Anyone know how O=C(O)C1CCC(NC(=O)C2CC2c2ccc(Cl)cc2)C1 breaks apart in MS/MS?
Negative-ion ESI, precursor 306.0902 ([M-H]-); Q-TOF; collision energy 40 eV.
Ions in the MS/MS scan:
**high (30-100%)** 128.0713 [C6H10NO2-]; 306.0914 [C16H17ClNO3-]; 151.0317 [C9H8Cl-]
**mid (5-30%)** 111.0449 [C6H7O2-]; 194.0384 [C10H9ClNO-]; 177.0112 [C10H6ClO-]; 125.0166 [C7H6Cl-]
**low (0-5%)** 110.0599 [C6H8NO-]
Ion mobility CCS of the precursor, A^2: 177.3
